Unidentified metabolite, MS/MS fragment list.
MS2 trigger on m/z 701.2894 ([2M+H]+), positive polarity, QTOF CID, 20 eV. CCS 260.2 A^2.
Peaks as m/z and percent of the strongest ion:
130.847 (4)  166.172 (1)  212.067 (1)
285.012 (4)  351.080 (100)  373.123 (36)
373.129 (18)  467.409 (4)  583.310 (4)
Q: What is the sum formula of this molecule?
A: C16H22N4O3S
Q: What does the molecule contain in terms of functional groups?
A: sulfonamide; benzene ring; piperidine
Q: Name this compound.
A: N-[1-(3-phenyl-1,2,4-oxadiazol-5-yl)piperidin-4-yl]propane-1-sulfonamide
Q: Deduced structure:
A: O=S(=O)(CCC)NC1CCN(c2nc(-c3ccccc3)no2)CC1
